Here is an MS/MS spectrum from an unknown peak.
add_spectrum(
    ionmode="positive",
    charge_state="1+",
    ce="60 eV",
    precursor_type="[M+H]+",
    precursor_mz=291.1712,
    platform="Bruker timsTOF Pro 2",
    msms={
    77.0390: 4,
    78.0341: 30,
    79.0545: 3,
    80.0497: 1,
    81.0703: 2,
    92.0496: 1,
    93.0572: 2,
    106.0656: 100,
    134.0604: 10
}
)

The [M+H]+ assignment implies a neutral mass of 291.1712 - 1.0073 = 290.1639 Da.
At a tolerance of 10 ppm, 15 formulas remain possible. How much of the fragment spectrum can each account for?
C9H22N8OS +0.7 ppm, 93%
C16H22N2O3 +3.0 ppm, 100%
C14H24F2N2S +3.8 ppm, 93%
C14H19FN6 -5.5 ppm, 100%
Fragment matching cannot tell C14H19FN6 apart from C16H22N2O3; the correct formula is C16H22N2O3 (+3.0 ppm, RDBE 7).
With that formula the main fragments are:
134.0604 C8H8NO+, loss of C8H15NO2
106.0656 C7H8N+, loss of C9H15NO3
78.0341 C5H4N+, loss of C11H19NO3
77.0390 C6H5+, loss of C10H18N2O3
These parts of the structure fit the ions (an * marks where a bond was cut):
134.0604 *C(=O)CCc1ccccn1
106.0656 *CCc1ccccn1
78.0341 *c1ccccn1
Spectrum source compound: COC(=O)C1(NC(=O)CCc2ccccn2)CCCCC1, C16H22N2O3.
